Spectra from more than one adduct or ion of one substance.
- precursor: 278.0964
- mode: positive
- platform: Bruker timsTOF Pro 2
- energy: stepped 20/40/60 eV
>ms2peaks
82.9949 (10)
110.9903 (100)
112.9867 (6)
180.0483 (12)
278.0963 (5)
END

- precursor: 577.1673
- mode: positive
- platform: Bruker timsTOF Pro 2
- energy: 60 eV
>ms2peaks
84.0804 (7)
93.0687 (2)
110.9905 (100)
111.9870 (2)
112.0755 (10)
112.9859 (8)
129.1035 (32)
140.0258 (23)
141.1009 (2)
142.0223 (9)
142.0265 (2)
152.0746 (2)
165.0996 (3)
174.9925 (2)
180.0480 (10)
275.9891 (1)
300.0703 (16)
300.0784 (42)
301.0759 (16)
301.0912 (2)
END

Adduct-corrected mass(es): 277.0891 from 278.0964 as [M+H]+, 277.0890 from 577.1673 as [2M+Na]+.
{"formula": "C13H15N3O2S", "fragments": "from the [2M+Na]+ precursor, 180.0480 C9H10NOS+; 110.9905 C5H3OS+", "name": "5-ethyl-3-[1-(thiophene-3-carbonyl)pyrrolidin-2-yl]-1,2,4-oxadiazole", "smiles": "CCc1nc(C2CCCN2C(=O)c2ccsc2)no1"}
